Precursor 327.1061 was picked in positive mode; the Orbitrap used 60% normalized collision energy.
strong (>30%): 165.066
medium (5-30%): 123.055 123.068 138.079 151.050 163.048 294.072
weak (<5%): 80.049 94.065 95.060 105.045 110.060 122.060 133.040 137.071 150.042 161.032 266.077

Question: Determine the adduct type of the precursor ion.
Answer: [M+H]+
Question: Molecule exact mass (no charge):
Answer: 326.0991
Question: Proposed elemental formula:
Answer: C14H13F3N4O2
Question: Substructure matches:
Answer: amide; methoxy; pyridine; pyrimidine; trifluoromethyl
Question: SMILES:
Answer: COc1cc(CNC(=O)c2cc(C(F)(F)F)nc(C)n2)ccn1
